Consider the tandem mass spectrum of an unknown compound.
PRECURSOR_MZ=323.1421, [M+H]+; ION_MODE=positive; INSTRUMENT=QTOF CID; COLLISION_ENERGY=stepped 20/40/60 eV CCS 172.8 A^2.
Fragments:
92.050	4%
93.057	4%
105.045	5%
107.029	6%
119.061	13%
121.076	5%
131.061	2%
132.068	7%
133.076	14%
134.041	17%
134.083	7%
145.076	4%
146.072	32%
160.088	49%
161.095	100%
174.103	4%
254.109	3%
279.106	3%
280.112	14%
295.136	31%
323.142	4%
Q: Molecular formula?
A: C17H15FN6
Q: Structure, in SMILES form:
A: Cc1ccc(NCc2cc(C#N)ccc2F)cc1-n1nnnc1C
